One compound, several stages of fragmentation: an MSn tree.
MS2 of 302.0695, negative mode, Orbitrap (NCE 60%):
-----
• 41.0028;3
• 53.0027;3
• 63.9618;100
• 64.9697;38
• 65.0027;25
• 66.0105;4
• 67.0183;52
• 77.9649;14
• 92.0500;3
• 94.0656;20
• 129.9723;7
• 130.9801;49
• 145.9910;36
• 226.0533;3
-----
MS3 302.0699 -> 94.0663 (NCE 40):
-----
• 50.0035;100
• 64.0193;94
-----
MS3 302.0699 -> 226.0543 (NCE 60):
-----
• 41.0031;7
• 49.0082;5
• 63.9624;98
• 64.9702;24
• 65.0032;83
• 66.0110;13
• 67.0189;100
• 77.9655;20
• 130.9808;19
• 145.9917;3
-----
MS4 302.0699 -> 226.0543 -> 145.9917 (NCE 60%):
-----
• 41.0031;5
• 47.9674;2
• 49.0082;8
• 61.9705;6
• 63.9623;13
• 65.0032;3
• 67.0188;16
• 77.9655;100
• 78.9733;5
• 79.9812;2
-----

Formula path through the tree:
C12H16NO6S- -(C6H8O6S)-> C6H8N-
C12H16NO6S- -(C2H4O3)-> C10H12NO3S- -(C6H8)-> C4H4NO3S-
1. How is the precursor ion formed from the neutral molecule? [M-H]-
2. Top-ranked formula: C12H17NO6S
3. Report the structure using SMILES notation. COCC1(C(=O)O)CCN(S(=O)(=O)c2ccoc2)CC1
